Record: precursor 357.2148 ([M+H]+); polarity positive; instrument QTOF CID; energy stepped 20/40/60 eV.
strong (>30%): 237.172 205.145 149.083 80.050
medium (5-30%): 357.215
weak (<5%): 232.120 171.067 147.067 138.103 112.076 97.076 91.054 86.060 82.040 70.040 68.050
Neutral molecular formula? C17H24N8O. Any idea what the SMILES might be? COC1CC(c2nnc3cnccn23)N(Cc2ncnn2CC(C)C)C1.
